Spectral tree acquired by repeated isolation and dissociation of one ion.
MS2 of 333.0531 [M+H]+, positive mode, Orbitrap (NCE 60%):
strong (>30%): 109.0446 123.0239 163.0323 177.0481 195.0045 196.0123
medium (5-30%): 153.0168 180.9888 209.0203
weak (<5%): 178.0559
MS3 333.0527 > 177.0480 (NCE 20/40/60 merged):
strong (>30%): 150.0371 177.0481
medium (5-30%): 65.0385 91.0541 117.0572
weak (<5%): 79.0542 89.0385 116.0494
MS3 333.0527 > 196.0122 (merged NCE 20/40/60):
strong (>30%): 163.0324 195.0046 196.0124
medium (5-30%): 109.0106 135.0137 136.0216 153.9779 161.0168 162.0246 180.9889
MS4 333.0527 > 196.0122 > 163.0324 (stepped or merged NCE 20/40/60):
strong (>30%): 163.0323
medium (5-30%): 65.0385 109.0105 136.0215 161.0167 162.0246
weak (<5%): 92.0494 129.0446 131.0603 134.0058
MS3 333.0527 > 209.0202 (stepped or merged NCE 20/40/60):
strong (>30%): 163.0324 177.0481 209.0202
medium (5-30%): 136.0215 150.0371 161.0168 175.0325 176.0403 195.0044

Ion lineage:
C16H14FN2OS2+ -(C8H6FO)-> C8H8N2S2+ -(HS)-> C8H7N2S+
C16H14FN2OS2+ -(C7H5FO)-> C9H9N2S2+
{"formula": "C16H13FN2OS2", "smiles": "Cc1sc2ncnc(SCC(=O)c3ccccc3F)c2c1C", "name": "2-[(5,6-dimethylthieno[2,3-d]pyrimidin-4-yl)sulfanyl]-1-(2-fluorophenyl)ethanone"}
